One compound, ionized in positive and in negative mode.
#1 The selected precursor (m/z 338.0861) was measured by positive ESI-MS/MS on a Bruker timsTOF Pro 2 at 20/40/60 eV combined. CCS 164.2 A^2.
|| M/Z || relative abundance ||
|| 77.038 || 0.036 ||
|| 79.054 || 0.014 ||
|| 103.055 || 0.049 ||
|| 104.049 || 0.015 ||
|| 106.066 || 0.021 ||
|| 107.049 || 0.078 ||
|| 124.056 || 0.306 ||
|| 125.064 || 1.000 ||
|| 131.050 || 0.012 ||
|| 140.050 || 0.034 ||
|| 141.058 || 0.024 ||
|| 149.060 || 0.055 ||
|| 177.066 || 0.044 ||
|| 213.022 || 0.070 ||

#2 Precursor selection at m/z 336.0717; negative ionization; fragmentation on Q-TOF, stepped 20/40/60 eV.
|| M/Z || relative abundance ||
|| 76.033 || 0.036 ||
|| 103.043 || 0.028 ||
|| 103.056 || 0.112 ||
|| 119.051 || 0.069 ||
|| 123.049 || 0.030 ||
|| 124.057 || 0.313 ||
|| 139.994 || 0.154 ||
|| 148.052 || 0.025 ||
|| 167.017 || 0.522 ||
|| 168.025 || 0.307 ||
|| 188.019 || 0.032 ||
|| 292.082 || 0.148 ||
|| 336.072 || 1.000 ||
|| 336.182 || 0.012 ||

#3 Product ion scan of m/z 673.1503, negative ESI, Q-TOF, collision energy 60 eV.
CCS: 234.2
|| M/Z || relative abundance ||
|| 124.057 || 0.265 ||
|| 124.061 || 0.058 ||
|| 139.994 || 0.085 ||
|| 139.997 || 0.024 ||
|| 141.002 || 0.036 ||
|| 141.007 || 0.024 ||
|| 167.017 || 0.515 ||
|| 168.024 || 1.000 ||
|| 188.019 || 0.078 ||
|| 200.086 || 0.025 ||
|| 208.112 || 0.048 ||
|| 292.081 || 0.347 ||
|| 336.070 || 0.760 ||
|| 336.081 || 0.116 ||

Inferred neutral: 337.0788 from 338.0861 as [M+H]+; 337.0790 from 336.0717 as [M-H]-; 337.0788 from 673.1503 as [2M-H]-
Question: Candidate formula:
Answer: C16H16FNO4S
Question: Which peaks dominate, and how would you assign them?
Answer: from the [M-H]- precursor, 292.082 C15H15FNO2S-; 167.017 C8H7O2S-; 139.994 C6H4O2S-; 124.057 C7H7FN-; 119.051 C8H7O-
Question: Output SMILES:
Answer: Cc1ccc(F)c(NS(=O)(=O)c2ccc(CCC(=O)O)cc2)c1
